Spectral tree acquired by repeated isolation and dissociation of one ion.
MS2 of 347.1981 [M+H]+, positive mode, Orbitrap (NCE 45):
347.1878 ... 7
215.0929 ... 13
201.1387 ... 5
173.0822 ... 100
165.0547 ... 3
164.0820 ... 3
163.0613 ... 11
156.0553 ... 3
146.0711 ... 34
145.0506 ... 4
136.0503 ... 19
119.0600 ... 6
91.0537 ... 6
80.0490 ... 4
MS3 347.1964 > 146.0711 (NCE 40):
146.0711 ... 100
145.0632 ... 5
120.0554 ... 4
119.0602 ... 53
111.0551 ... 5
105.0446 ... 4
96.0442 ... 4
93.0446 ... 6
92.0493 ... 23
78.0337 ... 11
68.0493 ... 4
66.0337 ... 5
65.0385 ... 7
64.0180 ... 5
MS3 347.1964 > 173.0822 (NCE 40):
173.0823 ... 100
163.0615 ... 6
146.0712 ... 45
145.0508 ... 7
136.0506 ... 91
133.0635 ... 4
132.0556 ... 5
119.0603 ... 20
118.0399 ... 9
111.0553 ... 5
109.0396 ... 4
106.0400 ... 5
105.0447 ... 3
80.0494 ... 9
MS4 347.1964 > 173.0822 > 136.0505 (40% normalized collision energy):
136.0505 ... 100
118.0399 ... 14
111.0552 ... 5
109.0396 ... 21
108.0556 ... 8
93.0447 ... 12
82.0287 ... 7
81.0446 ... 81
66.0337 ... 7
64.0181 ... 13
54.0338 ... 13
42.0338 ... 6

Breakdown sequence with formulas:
C20H23N6+ -(C12H15N3)-> C8H8N3+
C20H23N6+ -(C11H14N2)-> C9H9N4+
- Molecular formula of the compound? C20H22N6
- Predicted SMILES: CC(C)(C)c1nc2ccccc2n1C1CN(c2nccn3nccc23)C1
